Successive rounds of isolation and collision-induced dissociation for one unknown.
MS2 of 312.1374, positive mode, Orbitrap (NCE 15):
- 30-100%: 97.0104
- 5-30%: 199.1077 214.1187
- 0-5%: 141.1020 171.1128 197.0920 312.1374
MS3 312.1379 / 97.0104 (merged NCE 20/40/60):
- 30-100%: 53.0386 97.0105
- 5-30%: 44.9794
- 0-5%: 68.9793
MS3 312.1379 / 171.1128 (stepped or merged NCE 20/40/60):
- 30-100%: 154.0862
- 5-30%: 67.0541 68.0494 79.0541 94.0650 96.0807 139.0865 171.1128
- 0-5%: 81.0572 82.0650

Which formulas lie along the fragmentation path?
C14H22N3O3S+, minus C9H17N3O3 gives C5H5S+
C14H22N3O3S+, minus C6H7NOS gives C8H15N2O2+
1. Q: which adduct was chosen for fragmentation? [M+H]+
2. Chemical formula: C14H21N3O3S
3. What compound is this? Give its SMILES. c1(CNC(=O)NCC2CCN(C(=O)OC)CC2)cccs1
